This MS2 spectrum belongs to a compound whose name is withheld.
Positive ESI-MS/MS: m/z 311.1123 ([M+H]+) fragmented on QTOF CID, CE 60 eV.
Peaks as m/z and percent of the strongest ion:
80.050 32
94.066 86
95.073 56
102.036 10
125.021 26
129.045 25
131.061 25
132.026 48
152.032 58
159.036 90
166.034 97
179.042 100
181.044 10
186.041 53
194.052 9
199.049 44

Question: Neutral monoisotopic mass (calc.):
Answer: 310.1041
Question: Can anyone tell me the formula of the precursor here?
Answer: C14H14F3N4O+
Question: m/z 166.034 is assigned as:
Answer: C8H4F2N2+
Question: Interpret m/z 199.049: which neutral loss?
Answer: C5H8N2O
Question: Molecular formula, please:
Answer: C14H13F3N4O
Question: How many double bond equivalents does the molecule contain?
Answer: 9
Question: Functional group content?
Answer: benzene ring; imidazole; trifluoromethyl
Question: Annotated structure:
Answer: CC(C)c1nc(Cn2c(C(F)(F)F)nc3ccccc32)no1
Question: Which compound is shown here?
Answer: 1-{[5-(propan-2-yl)-1,2,4-oxadiazol-3-yl]methyl}-2-(trifluoromethyl)-1H-1,3-benzodiazole
